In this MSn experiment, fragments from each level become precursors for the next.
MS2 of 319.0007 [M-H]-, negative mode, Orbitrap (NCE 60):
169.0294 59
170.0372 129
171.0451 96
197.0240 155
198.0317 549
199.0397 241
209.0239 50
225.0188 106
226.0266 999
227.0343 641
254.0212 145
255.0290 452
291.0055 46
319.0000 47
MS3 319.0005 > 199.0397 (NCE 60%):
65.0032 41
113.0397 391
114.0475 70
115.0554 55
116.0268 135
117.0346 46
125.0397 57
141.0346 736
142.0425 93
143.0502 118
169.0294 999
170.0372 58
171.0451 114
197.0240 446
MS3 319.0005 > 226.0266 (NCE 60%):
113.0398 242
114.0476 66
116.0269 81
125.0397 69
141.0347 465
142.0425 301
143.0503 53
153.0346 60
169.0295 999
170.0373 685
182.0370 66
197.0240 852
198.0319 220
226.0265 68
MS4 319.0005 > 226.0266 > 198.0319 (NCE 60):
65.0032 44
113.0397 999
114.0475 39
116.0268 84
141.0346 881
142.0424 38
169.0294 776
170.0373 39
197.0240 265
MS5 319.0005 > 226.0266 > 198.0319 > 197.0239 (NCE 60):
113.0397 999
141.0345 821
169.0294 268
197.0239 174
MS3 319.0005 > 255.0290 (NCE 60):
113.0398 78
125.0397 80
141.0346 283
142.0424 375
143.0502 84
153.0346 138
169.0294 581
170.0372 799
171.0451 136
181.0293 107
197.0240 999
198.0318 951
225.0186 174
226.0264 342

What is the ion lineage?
C15H8ClO6- -(C2H2ClO2)-> C13H6O4- -(CO)-> C12H6O3- -(H)-> C12H5O3-
C15H8ClO6- -(CHClO)-> C14H7O5-
Question: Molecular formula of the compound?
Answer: C15H9ClO6
Question: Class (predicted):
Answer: Benzenoids > Anthracenes > Anthraquinones
Question: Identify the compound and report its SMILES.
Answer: O=C1c2cc(CO)cc(O)c2C(=O)c2c1cc(O)c(Cl)c2O
